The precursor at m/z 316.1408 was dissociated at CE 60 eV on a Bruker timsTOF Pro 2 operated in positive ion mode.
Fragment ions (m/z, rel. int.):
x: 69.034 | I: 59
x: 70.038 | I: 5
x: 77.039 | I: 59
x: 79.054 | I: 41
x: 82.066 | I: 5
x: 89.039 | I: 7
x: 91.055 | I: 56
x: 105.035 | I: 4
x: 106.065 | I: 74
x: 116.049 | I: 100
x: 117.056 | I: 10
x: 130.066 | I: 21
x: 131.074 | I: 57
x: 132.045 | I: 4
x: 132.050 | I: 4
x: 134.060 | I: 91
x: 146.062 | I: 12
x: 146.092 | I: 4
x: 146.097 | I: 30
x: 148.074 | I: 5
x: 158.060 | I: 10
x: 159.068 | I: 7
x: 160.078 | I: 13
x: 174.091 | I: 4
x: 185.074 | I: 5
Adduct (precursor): [M+H]+
What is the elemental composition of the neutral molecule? C15H17N5O3
Please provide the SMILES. CN(C(=O)C1CC1)c1ccccc1C(=O)NCc1n[nH]c(=O)[nH]1
